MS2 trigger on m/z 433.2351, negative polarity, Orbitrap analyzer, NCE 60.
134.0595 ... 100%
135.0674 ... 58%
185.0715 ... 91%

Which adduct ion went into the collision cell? [M-H]-
What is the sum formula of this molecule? C24H30N6O2
Groups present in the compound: amide; alcohol; aniline nitrogen; benzene ring; piperidine; pyrazole; pyrimidine
Proposed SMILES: C=CC(=O)Nc1cccc(Nc2cc(N3CCCCC3CCO)nc3c(CC)cnn23)c1
What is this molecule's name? CDK12-IN-E9
